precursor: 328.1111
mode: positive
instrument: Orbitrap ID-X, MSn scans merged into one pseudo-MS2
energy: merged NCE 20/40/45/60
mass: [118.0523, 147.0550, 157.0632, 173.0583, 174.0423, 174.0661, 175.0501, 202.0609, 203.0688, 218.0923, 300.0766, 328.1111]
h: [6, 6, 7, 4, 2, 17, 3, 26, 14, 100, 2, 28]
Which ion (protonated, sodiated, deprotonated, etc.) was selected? [M+H]+. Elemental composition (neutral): C17H17N3O2S. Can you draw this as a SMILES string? CC1=C(C(=O)Nc2ccccc2)C(c2ccc(C)o2)NC(=S)N1.
